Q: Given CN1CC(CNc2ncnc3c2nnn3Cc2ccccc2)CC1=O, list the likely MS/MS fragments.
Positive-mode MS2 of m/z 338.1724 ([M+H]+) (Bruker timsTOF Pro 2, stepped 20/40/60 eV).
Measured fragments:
large (> 30 %) | 91.0550 [C7H7+],338.1744 [C17H20N7O+]
medium (5–30 %) | 294.1360 [C16H16N5O+],310.1673
small (≤ 5 %) | 106.0656,166.0985,211.0985,219.1126,311.1643 [C16H19N6O+]
CCS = 173.0
